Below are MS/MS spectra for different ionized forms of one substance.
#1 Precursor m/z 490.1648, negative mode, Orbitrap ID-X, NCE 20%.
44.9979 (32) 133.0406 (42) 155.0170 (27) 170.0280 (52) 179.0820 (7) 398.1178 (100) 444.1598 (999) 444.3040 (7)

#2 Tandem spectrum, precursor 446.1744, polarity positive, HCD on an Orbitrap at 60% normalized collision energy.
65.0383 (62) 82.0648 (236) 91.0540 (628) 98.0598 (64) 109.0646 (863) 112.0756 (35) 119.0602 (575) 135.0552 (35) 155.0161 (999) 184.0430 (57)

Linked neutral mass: 445.1666 from 490.1648 as [M+HCOO]-, 445.1671 from 446.1744 as [M+H]+
Question: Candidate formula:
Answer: C22H27N3O5S
Question: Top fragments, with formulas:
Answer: from the [M+H]+ precursor, 155.0161 C7H7O2S+, 119.0602 C7H7N2+, 98.0598 C5H8NO+, 91.0540 C7H7+, 82.0648 C5H8N+
Question: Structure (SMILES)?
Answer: CCOC(=O)Nc1ccc(NC(=O)C2CCN(S(=O)(=O)c3ccc(C)cc3)CC2)cc1
